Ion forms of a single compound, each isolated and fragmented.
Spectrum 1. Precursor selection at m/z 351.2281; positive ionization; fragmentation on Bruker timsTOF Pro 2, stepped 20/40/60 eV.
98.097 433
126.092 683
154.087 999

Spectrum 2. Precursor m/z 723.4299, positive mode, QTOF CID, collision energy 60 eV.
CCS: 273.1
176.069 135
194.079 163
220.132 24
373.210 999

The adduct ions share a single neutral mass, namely 350.2208 from 351.2281 as [M+H]+, 350.2203 from 723.4299 as [2M+Na]+.
Formula: C19H30N2O4
Fragments: from the [M+H]+ precursor, 154.087 C8H12NO2+; 126.092 C7H12NO+; 98.097 C6H12N+
Smiles: O=C(O)C1CC(C2CCCCC2)CN1C(=O)CN1CCCCCC1=O
